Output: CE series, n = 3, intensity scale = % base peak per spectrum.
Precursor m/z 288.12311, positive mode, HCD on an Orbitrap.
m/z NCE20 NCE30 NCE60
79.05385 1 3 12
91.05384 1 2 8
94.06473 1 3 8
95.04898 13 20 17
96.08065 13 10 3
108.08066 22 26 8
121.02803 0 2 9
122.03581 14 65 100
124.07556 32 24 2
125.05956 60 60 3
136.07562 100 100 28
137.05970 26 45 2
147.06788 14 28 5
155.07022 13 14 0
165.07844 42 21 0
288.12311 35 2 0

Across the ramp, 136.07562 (C8H10NO+) is the base peak at the low end and 122.03581 (C7H6O2+) at the high end.
Q: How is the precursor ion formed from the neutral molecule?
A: [M+H-H2O]+
Q: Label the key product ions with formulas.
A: 165.07844 C9H11NO2+, 147.06788 C9H9NO+, 137.05970 C8H9O2+, 136.07562 C8H10NO+, 125.05956 C7H9O2+, 124.07556 C7H10NO+, 122.03581 C7H6O2+, 108.08066 C7H10N+
Q: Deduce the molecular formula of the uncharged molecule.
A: C16H19NO5
Q: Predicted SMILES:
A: COc1ccccc1OCC(=O)NCC(C)(O)c1ccco1
